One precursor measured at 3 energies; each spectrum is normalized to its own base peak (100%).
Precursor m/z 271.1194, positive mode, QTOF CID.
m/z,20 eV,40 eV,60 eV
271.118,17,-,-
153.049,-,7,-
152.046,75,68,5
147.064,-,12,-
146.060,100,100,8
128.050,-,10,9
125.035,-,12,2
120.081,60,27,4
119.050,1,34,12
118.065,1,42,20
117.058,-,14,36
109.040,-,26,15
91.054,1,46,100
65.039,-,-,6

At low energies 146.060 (C9H8NO+) dominates the spectrum; 91.054 (C7H7+) does so at high energies.
1. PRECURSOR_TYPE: [M+H]+
2. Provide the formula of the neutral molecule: C14H14N4O2
3. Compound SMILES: Cn1ccnc(NC(=O)N2Cc3ccccc3C2)c1=O
